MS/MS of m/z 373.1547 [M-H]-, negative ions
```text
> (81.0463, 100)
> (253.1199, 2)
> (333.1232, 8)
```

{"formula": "C18H23ClN6O", "precursor_ion": "C18H22ClN6O-", "rdbe": "10", "smiles": "C1CCC(C)N(C(=O)c2ccc(NCc3nnnn3C3CC3)cc2Cl)C1", "instrument": "Bruker timsTOF Pro 2", "collision_energy": "40 eV", "ccs": "194.7"}
